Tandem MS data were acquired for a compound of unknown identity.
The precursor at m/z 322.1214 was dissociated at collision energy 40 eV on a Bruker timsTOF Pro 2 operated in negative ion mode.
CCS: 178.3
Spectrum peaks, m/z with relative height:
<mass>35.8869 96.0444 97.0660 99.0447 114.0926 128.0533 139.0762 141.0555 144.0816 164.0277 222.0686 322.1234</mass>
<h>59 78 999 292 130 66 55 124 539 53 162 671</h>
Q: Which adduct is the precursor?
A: [M-H]-
Q: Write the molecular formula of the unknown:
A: C17H22ClNO3
Q: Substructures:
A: carboxylic acid; amide; benzene ring; aryl chloride
Q: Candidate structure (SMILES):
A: CC1CN(C(=O)CC(C)(C)CC(=O)O)Cc2c(Cl)cccc21
